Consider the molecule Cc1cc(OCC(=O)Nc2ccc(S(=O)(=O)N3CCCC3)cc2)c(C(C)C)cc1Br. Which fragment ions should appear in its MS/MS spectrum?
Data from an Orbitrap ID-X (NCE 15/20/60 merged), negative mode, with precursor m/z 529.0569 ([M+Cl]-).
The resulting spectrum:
<peaks>
[78.9184,30]
[225.0708,3]
[226.0544,8]
[227.0079,100]
[306.0875,7]
[317.0449,3]
[435.0807,3]
[493.0797,26]
</peaks>
